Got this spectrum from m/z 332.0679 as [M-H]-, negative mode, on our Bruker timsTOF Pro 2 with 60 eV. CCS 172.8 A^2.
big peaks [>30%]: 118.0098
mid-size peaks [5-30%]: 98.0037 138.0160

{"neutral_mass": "333.0747", "candidate_formulas": "C16H13F2N3OS (+1.3 ppm), C12H22Cl2FNO2S (+5.8 ppm), C12H19ClF3NO2S (-7.6 ppm), C18H12ClN5 (-8.8 ppm), C15H15N3O4S (-9.5 ppm); 82 CHNOPSFCl formulas within 10 ppm", "formula": "C16H13F2N3OS", "fragments": "138.0160 C7H2F2N-; 118.0098 C7HFN-; 98.0037 C7N-", "smiles": "N#Cc1cc(F)c(C(=O)NC2(c3nccs3)CCCC2)c(F)c1"}
